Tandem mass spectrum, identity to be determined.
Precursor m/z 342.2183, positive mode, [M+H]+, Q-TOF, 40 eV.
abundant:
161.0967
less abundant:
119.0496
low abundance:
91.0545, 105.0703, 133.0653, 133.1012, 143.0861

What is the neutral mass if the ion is [M+H]+? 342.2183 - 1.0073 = 341.2110 Da.
formula_candidates=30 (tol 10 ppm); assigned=C20H27N3O2; error=+2.0 ppm; rdbe=9
Working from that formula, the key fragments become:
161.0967 C11H13O+, loss of C9H15N3O
143.0861 C11H11+, loss of C9H17N3O2
119.0496 C8H7O+, loss of C12H21N3O
91.0545 C7H7+, loss of C13H21N3O2; benzyl/tropylium
Fragments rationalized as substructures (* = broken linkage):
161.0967 *Cc1ccc2c(c1)CC(C)(C)O2
Compound: (2S,3S)-N-[(2,2-dimethyl-2,3-dihydro-1-benzofuran-5-yl)methyl]-2-(1-ethyl-1H-imidazol-2-yl)oxolan-3-amine. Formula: C20H27N3O2. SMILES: CCn1ccnc1C1OCCC1NCc1ccc2c(c1)CC(C)(C)O2.
